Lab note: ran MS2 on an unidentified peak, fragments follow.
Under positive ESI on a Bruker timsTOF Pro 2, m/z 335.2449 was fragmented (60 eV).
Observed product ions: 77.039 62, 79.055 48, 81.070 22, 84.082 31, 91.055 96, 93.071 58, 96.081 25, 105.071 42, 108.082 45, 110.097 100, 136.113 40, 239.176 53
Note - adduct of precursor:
[M+H]+
Give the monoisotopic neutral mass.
334.2369
Formula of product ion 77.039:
C6H5+
Which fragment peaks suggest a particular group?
84.082 = tetrahydropyridinium (piperidine type)
State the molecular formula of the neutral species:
C18H30N4O2
From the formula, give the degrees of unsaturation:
6
Which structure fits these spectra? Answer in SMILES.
Cc1cc(C)n(CCN2CCC(CC3OCCC3C(N)=O)CC2)n1
